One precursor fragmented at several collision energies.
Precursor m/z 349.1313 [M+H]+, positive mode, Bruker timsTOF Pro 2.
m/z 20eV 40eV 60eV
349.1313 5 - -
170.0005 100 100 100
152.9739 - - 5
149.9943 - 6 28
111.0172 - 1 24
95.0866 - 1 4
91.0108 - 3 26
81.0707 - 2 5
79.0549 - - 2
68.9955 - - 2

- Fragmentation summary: 170.0005 C3H3F3N3S+
- What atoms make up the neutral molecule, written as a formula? C14H19F3N4OS
- SMILES: c1(NC(=O)NC2CCC3CCCCC3C2)nnc(C(F)(F)F)s1
- Compound: 1-(decahydronaphthalen-2-yl)-3-[5-(trifluoromethyl)-1,3,4-thiadiazol-2-yl]urea
